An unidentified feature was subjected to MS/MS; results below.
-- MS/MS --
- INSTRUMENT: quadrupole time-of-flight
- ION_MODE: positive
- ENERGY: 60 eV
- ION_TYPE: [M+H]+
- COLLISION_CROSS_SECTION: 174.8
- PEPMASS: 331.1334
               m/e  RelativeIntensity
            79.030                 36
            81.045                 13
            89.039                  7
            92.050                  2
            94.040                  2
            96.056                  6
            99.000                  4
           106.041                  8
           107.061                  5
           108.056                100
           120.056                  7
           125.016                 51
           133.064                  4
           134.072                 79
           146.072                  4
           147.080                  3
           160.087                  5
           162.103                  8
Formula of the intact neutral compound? C17H19ClN4O
Substructures: amide; aniline nitrogen; benzene ring; piperidine; pyrimidine; aryl chloride
Any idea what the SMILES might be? O=C(Cc1ccc(Cl)cc1)NC1CCN(c2ncccn2)CC1
